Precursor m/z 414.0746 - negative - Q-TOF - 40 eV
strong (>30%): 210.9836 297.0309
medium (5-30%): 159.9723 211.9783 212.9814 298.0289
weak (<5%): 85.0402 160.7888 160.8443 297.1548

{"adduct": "[M+HCOO]-", "formula": "C15H17Cl2N5O2", "groups": "amide; urea; benzene ring; imidazole; aryl chloride", "name": "1-(3,4-dichlorophenyl)-N-{2-[(ethylcarbamoyl)amino]ethyl}-1H-imidazole-4-carboxamide", "smiles": "CCNC(=O)NCCNC(=O)c1cn(-c2ccc(Cl)c(Cl)c2)cn1"}
